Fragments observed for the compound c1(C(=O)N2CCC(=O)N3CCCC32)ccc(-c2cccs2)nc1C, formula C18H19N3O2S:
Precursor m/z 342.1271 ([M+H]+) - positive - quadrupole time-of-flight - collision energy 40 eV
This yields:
# big peaks
202.0330 [C11H8NOS+]	231.0594 [C12H11N2OS+]
# mid-size peaks
174.0380 [C10H8NS+]	204.0344 [C10H8N2OS+]
# small peaks
273.0694 [C14H13N2O2S+]	233.0573
CCS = 186.3
